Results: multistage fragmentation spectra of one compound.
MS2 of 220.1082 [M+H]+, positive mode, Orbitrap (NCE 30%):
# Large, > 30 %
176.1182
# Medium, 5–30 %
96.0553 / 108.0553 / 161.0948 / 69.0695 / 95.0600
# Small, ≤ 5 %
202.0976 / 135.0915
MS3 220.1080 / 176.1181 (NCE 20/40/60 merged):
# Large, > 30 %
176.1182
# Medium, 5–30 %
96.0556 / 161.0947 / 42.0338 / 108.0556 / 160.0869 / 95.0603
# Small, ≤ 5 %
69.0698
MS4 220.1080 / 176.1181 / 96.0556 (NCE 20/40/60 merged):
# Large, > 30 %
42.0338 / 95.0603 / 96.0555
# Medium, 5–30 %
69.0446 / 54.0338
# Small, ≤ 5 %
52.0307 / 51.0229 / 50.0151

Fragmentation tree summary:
C11H14N3O2+, minus CO2 gives C10H14N3+
- Which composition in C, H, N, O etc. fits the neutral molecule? C11H13N3O2
- What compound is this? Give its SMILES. n1(C)cc(-n2c(C)cc(C(=O)O)c2C)cn1
